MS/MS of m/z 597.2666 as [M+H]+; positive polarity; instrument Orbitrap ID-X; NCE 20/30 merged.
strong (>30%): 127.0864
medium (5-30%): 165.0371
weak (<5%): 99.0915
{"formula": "C33H36N6O3S", "smiles": "c1(-c2cccc(NC(=O)c3cc4c(s3)CCCC4)c2C)cn(C)c(=O)c(Nc2ccc(C3C(=O)N(C)CCN3C)cc2)n1"}
